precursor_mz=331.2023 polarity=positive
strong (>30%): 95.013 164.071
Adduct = [M+H]+
Neutral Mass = 330.1943
Formula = C19H26N2O3
Precursor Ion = C19H27N2O3+
Smiles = O=C(NC1CC1C1CCCCC1)C1CCCN1C(=O)c1ccco1
Instrument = Bruker timsTOF Pro 2
Collision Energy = 40 eV
Ccs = 187.7
